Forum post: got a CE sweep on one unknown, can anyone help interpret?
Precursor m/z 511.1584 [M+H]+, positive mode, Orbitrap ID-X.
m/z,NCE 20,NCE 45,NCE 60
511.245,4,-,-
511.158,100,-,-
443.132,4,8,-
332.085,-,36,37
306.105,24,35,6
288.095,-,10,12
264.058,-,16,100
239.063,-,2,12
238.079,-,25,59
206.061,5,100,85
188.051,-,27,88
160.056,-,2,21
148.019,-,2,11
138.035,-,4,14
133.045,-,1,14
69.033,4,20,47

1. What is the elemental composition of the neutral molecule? C26H21F3N4O4
2. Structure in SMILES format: O=C(Nc1cc(Oc2cc(F)c(NC(=O)C3(C(=O)Nc4ccc(F)cc4)CC3)cc2F)ccn1)C1CC1
3. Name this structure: Altiratinib
